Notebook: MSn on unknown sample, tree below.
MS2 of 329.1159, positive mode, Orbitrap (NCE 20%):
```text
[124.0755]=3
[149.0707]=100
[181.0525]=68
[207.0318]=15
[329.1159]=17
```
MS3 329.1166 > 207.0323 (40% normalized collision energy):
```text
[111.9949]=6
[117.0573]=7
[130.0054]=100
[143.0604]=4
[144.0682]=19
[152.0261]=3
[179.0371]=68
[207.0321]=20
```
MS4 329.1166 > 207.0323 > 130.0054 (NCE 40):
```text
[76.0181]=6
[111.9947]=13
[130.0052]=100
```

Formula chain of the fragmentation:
C17H18ClN4O+ -(C7H10N2)-> C10H8ClN2O+
Question: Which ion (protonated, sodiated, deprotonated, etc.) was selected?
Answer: [M+H]+
Question: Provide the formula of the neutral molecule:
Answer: C17H17ClN4O
Question: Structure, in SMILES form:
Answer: CCc1nc2ccc(Cl)cn2c1C(=O)NCc1cc(C)ccn1
